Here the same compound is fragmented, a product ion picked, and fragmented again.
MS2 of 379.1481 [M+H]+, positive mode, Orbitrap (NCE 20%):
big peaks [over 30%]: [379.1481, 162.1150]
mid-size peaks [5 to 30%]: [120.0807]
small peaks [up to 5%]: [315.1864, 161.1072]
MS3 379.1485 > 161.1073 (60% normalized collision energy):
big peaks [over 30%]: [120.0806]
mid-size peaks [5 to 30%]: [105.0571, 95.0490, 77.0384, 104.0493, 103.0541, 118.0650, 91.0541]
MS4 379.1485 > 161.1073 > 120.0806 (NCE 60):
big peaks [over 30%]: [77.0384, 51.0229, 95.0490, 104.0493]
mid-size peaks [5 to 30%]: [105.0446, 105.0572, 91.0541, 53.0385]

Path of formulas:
C19H24FN2O3S+ -(C9H11FO3S)-> C10H13N2+ -(C2H3N)-> C8H10N+
FORMULA	C19H23FN2O3S
SMILES	c1cc(F)ccc1OCCCS(=O)(=O)N1CCN(c2ccccc2)CC1
